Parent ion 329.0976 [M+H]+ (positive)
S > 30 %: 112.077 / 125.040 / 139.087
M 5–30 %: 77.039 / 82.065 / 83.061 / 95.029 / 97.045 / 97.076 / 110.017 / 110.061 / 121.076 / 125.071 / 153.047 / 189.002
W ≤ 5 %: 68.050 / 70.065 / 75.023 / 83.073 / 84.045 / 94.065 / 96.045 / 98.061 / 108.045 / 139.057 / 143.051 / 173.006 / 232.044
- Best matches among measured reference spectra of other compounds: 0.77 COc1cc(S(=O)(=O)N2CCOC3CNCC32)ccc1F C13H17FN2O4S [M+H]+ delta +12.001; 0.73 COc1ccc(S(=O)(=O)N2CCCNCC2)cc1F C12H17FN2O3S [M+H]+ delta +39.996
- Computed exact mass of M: 328.0893
- What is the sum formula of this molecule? C14H17FN2O4S
- Write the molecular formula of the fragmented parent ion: C14H18FN2O4S+
- Substructure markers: 77.039 = phenyl
- How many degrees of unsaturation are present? 7
- Assigned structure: COc1cc(S(=O)(=O)N(C)Cc2c(C)noc2C)ccc1F
- Assigned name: N-[(3,5-dimethyl-1,2-oxazol-4-yl)methyl]-4-fluoro-3-methoxy-N-methylbenzene-1-sulfonamide
- Instrument: Bruker timsTOF Pro 2
- Collision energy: 40 eV
- CCS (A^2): 173.0
